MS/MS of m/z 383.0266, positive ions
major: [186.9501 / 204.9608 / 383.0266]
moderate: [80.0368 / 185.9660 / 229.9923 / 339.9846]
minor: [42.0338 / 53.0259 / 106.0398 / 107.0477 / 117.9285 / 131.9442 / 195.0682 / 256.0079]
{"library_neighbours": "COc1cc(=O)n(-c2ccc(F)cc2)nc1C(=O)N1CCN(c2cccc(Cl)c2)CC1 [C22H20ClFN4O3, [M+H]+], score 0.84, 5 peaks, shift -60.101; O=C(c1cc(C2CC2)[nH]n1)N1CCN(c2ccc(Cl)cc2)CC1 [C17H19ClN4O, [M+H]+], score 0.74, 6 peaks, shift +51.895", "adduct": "[M+H]+", "formula": "C15H16BrClN4O", "fragments": "339.9846 C13H12BrClN3O+; 229.9923 C7H9BrN3O+; 195.0682 C10H12ClN2+; 186.9501 C5H4BrN2O+; 185.9660 C5H5BrN3+; 80.0368 C4H4N2+; 53.0259 C3H3N+; 42.0338 C2H4N+", "smiles": "Cn1cc(Br)c(C(=O)N2CCN(c3cccc(Cl)c3)CC2)n1", "instrument": "Orbitrap ID-X, MSn scans merged into one pseudo-MS2", "collision_energy": "stepped or merged NCE 15/20/40/60"}
